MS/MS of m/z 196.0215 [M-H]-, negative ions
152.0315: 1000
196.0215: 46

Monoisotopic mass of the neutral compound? 197.0288. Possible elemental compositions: C9H5F2NO2 (-0.3 ppm), C4H6ClF2N5 (+4.0 ppm). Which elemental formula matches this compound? C9H5F2NO2. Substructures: carboxylic acid; benzene ring; indole; aryl fluoride. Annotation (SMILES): O=C(O)c1cc2c(F)c(F)ccc2[nH]1. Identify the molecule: 4,5-DIFLUORO-1H-INDOLE-2-CARBOXYLIC ACID. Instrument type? Orbitrap ID-X. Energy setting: NCE 20.
